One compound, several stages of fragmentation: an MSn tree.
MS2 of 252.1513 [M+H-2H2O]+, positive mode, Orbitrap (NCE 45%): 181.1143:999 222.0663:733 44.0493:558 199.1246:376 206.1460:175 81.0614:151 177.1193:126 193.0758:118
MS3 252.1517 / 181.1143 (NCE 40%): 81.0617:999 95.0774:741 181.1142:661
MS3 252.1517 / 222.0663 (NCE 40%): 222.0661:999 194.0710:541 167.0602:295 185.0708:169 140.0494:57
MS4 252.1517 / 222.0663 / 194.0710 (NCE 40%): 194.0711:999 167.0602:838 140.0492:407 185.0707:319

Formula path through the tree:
C11H19BN3O3+, minus C3H5NO gives C8H14BN2O2+
Identify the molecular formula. C11H22BN3O5
Structure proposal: CC(N)C(=O)N1CC(CCCB(O)O)C(N)(C(=O)O)C1
Known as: Numidargistat
